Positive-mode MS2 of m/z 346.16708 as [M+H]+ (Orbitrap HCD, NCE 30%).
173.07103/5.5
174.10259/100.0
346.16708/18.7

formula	C20H19N5O
fragments	174.10259 C10H12N3+, 173.07103 C10H9N2O+
smiles	C(=O)(NCCc1nc2cccnc2n1CC)c1ccc2ccccc2n1
